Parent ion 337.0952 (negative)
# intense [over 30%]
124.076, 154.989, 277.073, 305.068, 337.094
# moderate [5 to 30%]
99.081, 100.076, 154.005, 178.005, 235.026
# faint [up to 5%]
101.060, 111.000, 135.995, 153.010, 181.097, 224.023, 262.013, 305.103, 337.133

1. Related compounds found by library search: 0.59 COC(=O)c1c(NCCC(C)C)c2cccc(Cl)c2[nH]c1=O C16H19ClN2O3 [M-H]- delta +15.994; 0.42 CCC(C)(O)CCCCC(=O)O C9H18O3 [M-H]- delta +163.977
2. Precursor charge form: [M-H]-
3. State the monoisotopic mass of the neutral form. 338.1033
4. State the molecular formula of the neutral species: C16H19ClN2O4
5. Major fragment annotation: 305.068 C15H14ClN2O3-, 277.073 C14H14ClN2O2-, 235.026 C11H8ClN2O2-, 178.005 C9H5ClNO-, 154.005 C7H5ClNO-, 124.076 C7H10NO-, 100.076 C5H10NO-, 99.081 C6H11O-
6. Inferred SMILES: CC(C)(C)C1(O)CC(C(=O)OC)=NN1C(=O)c1cccc(Cl)c1
7. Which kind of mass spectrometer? Orbitrap ID-X
8. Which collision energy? NCE 20
